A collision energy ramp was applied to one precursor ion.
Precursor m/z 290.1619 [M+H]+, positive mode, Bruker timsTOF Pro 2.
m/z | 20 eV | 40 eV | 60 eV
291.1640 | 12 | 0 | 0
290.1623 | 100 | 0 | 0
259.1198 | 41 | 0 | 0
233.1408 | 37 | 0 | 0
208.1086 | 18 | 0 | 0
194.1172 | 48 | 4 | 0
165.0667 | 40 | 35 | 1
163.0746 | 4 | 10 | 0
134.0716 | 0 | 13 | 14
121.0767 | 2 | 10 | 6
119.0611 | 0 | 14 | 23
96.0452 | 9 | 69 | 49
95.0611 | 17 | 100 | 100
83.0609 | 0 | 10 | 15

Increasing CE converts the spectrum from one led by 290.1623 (C14H20N5O2+) to one led by 95.0611 (C5H7N2+).
{"formula": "C14H19N5O2", "smiles": "Cc1cc(CNC2CC(=O)N(C)C2c2ccnn2C)on1"}
